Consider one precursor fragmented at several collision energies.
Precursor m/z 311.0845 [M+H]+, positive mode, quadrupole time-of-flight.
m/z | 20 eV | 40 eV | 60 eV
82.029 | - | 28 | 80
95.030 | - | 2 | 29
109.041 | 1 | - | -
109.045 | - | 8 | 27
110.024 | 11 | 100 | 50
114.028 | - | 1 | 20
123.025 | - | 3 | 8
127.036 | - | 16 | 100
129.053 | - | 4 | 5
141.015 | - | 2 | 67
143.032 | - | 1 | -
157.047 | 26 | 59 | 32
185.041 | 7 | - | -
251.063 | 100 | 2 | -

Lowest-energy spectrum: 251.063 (C12H9F2N2O2+) on top. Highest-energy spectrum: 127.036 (C7H5F2+) on top.
fragments	251.063 C12H9F2N2O2+, 157.047 C8H7F2O+, 141.015 C7H3F2O+, 127.036 C7H5F2+, 114.028 C6H4F2+, 110.024 C5H4NO2+, 109.045 C7H6F+, 95.030 C6H4F+
formula	C14H12F2N2O4
smiles	COC(=O)C(NC(=O)c1cc(C)no1)c1cc(F)ccc1F
